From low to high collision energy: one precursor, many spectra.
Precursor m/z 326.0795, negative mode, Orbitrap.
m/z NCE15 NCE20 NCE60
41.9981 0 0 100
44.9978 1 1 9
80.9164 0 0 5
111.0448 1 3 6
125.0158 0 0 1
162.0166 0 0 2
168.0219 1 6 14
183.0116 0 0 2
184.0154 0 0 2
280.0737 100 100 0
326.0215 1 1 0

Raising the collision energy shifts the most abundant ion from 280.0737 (C14H15ClNO3-) to 41.9981 (CNO-).
adduct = [M+HCOO]-
fragments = 280.0737 C14H15ClNO3-, 168.0219 C8H7ClNO-, 41.9981 CNO-
formula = C14H16ClNO3
smiles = Cc1ccc(C(=O)NC2CCC(C(=O)O)C2)cc1Cl
